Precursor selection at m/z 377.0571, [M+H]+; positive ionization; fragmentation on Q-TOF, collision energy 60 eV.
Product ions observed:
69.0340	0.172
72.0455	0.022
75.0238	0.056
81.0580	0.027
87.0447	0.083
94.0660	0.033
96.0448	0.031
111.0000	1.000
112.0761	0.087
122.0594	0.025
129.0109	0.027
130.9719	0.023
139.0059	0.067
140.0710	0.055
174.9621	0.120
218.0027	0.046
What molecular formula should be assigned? C14H17ClN2O6S
Output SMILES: O=C(O)C1CCC(C(=O)NCCNS(=O)(=O)c2cccc(Cl)c2)O1
